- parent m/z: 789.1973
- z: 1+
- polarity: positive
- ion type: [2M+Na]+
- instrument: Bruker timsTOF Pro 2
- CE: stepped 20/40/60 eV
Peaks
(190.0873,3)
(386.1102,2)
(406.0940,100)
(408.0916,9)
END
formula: C20H18ClN3O3
smiles: CC(NC(=O)c1cc2cc(Cl)ccc2[nH]1)c1cccc(N2CCOC2=O)c1
